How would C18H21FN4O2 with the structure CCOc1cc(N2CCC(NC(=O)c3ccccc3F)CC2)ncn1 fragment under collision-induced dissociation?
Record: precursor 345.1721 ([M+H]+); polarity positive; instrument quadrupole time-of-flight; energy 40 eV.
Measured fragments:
'84.0810','13'
'95.0277','7'
'123.0249','100'
'124.0513','89'
'134.0608','8'
'150.0668','18'
'152.0826','14'
'178.0982','77'
'206.0978','5'
'206.1291','7'
'317.1406','8'
'345.1703','5'
CCS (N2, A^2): 188.2
